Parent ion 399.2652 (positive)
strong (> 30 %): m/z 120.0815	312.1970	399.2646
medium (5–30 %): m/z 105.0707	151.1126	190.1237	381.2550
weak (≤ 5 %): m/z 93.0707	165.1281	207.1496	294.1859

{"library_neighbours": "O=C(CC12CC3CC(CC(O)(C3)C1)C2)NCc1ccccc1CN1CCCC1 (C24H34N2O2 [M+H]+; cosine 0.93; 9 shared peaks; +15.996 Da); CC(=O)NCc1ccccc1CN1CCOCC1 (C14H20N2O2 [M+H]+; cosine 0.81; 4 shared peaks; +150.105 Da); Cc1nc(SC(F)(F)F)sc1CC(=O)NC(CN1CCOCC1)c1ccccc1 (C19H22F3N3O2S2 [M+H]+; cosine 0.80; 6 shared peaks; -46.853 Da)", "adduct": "[M+H]+", "formula": "C24H34N2O3", "fragments": "312.1970 C20H26NO2+; 151.1126 C10H15O+; 120.0815 C8H10N+", "smiles": "O=C(CC12CC3CC(CC(O)(C3)C1)C2)NCc1ccccc1CN1CCOCC1", "instrument": "Bruker timsTOF Pro 2", "collision_energy": "40 eV", "ccs": "191.4"}
